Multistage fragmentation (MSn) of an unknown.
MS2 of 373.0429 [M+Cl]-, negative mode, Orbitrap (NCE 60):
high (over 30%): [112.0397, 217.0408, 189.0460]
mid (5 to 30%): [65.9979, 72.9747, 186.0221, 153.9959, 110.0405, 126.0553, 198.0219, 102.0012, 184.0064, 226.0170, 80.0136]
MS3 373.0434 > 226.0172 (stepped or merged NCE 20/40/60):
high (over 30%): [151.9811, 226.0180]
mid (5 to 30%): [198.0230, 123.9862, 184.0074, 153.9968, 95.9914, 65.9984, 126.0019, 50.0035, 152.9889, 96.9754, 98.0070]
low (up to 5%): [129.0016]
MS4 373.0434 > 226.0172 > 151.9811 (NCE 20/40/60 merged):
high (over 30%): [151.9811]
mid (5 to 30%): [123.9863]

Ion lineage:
C15H15ClFN2O4S- -(C6H7ClFN)-> C9H8NO4S- -(C3H6O2)-> C6H2NO2S-
FORMULA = C15H15FN2O4S
SMILES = CCOC(=O)C=C1SCC(=O)N1CC(=O)Nc1cccc(F)c1
